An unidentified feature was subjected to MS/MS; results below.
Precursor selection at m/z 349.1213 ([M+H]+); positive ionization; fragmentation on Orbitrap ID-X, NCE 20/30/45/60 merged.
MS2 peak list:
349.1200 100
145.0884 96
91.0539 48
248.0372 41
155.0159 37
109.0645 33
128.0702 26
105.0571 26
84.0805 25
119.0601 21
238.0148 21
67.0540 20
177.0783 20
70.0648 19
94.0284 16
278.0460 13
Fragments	248.0372 C12H10NO3S+; 177.0783 C10H11NO2+; 155.0159 C7H7O2S+; 128.0702 C6H10NO2+; 119.0601 C7H7N2+; 91.0539 C7H7+; 84.0805 C5H10N+; 67.0540 C5H7+
Formula	C17H20N2O4S
Groups	amide, alcohol, benzene ring, pyrrolidine
Smiles	Cc1ccc(S(=O)(=O)n2ccc(C(=O)N3CCC(CO)C3)c2)cc1
